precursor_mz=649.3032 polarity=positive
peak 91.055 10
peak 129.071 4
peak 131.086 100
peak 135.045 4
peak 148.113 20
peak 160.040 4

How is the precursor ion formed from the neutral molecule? [2M+H]+
Neutral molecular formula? C19H20N2O3
Which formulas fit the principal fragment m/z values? 160.040 C9H6NO2+; 148.113 C10H14N+; 135.045 C8H7O2+; 131.086 C10H11+; 129.071 C10H9+; 91.055 C7H7+
Which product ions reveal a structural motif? 91.055 = benzyl/tropylium
What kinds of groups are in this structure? carboxylic acid, urea, benzene ring
Tentative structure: c1ccccc1C1CC1CNC(=O)NCc1cccc(C(=O)O)c1
MS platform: Bruker timsTOF Pro 2
Collision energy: 60 eV
CCS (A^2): 239.7
